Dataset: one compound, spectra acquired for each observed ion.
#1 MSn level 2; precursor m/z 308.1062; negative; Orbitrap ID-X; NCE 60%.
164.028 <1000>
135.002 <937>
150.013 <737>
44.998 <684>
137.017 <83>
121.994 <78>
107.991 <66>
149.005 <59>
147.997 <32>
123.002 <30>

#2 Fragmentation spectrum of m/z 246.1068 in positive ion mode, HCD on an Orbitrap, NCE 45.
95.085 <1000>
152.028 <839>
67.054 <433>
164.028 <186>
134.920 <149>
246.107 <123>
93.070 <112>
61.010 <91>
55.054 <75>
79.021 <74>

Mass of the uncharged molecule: 263.1080 from 308.1062 as [M+HCOO]-, 263.1101 from 246.1068 as [M+H-H2O]+.
Chemical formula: C13H17N3OS. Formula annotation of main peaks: from the [M+H-H2O]+ precursor, 164.028 C7H6N3S+; 152.028 C6H6N3S+; 95.085 C7H11+; 93.070 C7H9+; 67.054 C5H7+. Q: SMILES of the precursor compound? OC1(CNc2ncnc3sccc23)CCCCC1.
